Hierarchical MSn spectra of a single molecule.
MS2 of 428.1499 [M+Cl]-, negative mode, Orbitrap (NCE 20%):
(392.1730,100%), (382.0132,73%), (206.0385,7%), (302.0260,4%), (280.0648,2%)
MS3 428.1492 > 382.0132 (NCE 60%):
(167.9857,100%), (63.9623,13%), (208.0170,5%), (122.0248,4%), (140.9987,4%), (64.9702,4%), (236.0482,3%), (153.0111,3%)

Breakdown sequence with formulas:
C21H23ClN5O3- -(CH18O)-> C20H5ClN5O2-
formula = C21H23N5O3
smiles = c1c(C(=O)Nc2cccc(C(=O)N3CCOCC3)c2C)cnc2c1c(C)nn2C
